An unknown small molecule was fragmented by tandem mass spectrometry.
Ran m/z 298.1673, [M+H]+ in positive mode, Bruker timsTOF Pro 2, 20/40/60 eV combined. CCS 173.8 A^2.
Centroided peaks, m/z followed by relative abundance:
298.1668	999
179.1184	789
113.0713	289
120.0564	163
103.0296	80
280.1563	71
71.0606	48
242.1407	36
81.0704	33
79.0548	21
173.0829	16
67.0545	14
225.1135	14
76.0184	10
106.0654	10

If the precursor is [M+H]+, then M = 298.1673 - 1.0073 = 297.1600 Da.
Against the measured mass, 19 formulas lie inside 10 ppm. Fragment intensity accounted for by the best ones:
C13H20FN5O2 -0.3 ppm, 96%
C14H24N3O2P -2.0 ppm, 100%
C16H19N5O +3.6 ppm, 100%
Equal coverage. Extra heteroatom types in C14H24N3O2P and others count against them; C16H19N5O stands (+3.6 ppm, RDBE 10).
Reading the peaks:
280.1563 C16H18N5+, loss of water (H2O)
242.1407 C13H16N5+, loss of C3H4O
179.1184 C10H15N2O+, loss of C6H5N3
120.0564 C6H6N3+, loss of C10H14N2O
113.0713 C5H9N2O+, loss of C11H11N3
103.0296 C6H3N2+, loss of C10H17N3O
81.0704 C6H9+, loss of C10H11N5O
71.0606 C3H7N2+, loss of C13H13N3O
Thus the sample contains 6-{[(1S,3R)-3-[(5-ethyl-1,3,4-oxadiazol-2-yl)methyl]cyclopentyl]amino}pyridine-3-carbonitrile (C16H19N5O), drawn as CCc1nnc(CC2CCC(Nc3ccc(C#N)cn3)C2)o1.
